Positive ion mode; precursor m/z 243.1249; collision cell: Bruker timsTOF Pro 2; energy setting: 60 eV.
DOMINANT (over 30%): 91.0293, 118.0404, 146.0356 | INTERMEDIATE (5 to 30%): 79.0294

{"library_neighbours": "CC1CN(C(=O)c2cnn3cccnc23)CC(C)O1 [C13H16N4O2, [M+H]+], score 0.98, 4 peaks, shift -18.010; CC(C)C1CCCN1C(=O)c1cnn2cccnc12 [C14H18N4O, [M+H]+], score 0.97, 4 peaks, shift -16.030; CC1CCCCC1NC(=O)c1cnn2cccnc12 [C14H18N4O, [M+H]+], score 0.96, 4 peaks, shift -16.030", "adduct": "[M+H]+", "candidate_formulas": "C13H14N4O (+3.6 ppm), C8H20FN2O3P (-8.0 ppm), C10H20F2O2S (+10.0 ppm); 13 CHNOPSFCl formulas within 10 ppm", "formula": "C13H14N4O", "fragments": "146.0356 C7H4N3O+; 118.0404 C6H4N3+", "smiles": "O=C(NC1CC1C1CC1)c1cnn2cccnc12"}
